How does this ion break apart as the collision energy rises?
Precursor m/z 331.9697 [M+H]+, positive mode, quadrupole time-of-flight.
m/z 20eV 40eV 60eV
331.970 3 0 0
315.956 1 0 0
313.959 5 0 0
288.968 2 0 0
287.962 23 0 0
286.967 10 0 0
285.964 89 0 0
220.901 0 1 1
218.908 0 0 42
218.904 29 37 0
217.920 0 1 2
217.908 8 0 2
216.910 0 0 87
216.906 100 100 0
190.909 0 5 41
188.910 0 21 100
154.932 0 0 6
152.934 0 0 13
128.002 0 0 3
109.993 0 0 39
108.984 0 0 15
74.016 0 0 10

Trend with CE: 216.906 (C7H3BrClO+) dominant early, 188.910 (C6H3BrCl+) dominant late.
Annotate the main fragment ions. 285.964 C11H10BrClNO+; 216.906 C7H3BrClO+; 188.910 C6H3BrCl+; 152.934 C6H2Br+; 109.993 C6H3Cl+; 108.984 C6H2Cl+; 74.016 C6H2+. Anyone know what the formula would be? C12H11BrClNO3. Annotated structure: O=C(NC1(C(=O)O)CCC1)c1cc(Br)ccc1Cl.
